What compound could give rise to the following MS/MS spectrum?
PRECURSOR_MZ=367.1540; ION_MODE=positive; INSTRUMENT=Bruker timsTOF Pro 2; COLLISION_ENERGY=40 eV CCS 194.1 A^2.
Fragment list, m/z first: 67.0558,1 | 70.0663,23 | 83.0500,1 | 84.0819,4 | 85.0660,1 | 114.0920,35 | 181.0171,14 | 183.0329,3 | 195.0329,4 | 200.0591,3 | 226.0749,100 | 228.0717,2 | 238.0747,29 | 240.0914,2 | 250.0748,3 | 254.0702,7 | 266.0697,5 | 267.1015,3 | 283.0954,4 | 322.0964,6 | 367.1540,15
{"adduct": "[M+H]+", "formula": "C17H23ClN4O3", "name": "5-chloro-N,N-dimethyl-6-{[1-(oxan-4-yl)-2-oxopyrrolidin-3-yl]amino}pyridine-3-carboxamide", "smiles": "CN(C)C(=O)c1cnc(NC2CCN(C3CCOCC3)C2=O)c(Cl)c1"}
